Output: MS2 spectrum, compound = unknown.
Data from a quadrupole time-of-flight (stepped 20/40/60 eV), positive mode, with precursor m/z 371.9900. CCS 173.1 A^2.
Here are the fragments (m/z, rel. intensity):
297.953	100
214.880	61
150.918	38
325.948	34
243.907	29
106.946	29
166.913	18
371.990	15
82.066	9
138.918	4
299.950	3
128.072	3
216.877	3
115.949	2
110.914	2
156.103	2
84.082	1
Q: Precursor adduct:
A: [M+H]+
Q: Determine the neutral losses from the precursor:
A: C3H6O2 (C3H6O2 (methyl acetate or propionic acid)) to 297.953
Q: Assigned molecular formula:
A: C12H15Cl2NO4S2
Q: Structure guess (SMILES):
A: CCOC(=O)C1CCN(S(=O)(=O)c2cc(Cl)sc2Cl)CC1
Q: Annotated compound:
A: ethyl 1-[(2,5-dichlorothiophen-3-yl)sulfonyl]piperidine-4-carboxylate
